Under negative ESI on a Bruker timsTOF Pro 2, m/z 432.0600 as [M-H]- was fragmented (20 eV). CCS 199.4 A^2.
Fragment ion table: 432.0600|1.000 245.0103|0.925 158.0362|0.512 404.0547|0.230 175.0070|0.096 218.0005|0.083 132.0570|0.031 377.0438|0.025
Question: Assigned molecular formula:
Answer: C18H11ClF3N7O
Question: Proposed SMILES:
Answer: O=C(Nc1cccc(-n2cnnn2)c1)c1cnn(-c2ccc(Cl)cc2)c1C(F)(F)F
Question: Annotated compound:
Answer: 1-(4-chlorophenyl)-N-[3-(1H-1,2,3,4-tetrazol-1-yl)phenyl]-5-(trifluoromethyl)-1H-pyrazole-4-carboxamide
